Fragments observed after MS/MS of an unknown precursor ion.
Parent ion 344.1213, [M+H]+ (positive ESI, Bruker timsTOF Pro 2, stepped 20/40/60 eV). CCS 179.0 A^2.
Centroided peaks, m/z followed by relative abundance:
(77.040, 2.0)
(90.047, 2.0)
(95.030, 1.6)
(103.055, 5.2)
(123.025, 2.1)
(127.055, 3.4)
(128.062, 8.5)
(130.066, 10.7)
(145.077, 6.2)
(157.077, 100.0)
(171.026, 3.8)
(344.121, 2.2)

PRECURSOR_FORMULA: C18H16F2N3O2+
What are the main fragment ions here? 171.026 C8H5F2O2+, 145.077 C9H9N2+, 127.055 C7H8FO+
Give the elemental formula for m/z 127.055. C7H8FO+
Elemental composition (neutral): C18H15F2N3O2
Detected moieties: amide, benzene ring, pyrazole
Resolved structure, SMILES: O=C(NCc1ccc(-n2cccn2)cc1)c1ccccc1OC(F)F
